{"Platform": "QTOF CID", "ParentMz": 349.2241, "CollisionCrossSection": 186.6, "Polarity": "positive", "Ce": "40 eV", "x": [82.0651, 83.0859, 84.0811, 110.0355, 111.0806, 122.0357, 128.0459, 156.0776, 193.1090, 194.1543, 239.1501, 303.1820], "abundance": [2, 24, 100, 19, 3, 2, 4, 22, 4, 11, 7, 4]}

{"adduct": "[M+H]+", "formula": "C18H28N4O3", "smiles": "C1CCC(CC(=O)N2CCC(n3[nH]cc(C(=O)OCC)c3=N)CC2)C1", "name": "ethyl 2-[1-(2-cyclopentylacetyl)piperidin-4-yl]-3-imino-2,3-dihydro-1H-pyrazole-4-carboxylate"}
